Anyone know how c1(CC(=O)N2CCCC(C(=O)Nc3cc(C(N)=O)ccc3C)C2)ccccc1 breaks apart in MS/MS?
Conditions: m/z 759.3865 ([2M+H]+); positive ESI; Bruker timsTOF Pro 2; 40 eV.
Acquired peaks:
(112.076,2) C6H10NO+
(230.117,11) C14H16NO2+
(262.157,23) C14H20N3O2+
(363.170,70) C22H23N2O3+
(380.197,100) C22H26N3O3+
CCS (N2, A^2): 267.5
